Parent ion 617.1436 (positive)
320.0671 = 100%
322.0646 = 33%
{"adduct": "[2M+Na]+", "formula": "C14H16ClNO4", "rdbe": "7", "instrument": "Bruker timsTOF Pro 2", "collision_energy": "20 eV", "ccs": "244.6"}
